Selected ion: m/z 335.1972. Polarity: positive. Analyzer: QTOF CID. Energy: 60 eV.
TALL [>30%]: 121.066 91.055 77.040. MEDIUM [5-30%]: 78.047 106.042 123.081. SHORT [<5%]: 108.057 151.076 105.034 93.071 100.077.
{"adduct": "[M+H]+", "neutral_mass": "334.1893", "precursor_ion": "C18H27N2O4+", "fragments": "121.066 C8H9O+; 106.042 C7H6O+; 91.055 C7H7+; 78.047 C6H6+; 77.040 C6H5+", "diagnostic_ions": "91.055 = benzyl/tropylium; 77.040 = phenyl", "formula": "C18H26N2O4", "rdbe": "7", "groups": "amide; methoxy; tertiary amine; benzene ring; morpholine", "smiles": "COc1ccc(OC)c(CN(C(=O)C2CN(C)CCO2)C2CC2)c1", "name": "N-cyclopropyl-N-[(2,5-dimethoxyphenyl)methyl]-4-methylmorpholine-2-carboxamide"}
